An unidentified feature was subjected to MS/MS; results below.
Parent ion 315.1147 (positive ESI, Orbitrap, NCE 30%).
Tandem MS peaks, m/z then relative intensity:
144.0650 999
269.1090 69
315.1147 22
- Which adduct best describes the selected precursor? [M+H]+
- Chemical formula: C14H16F2N2O4
- Compound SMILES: O=C(CC(C(=O)O)N1CCOCC1)Nc1ccc(F)cc1F
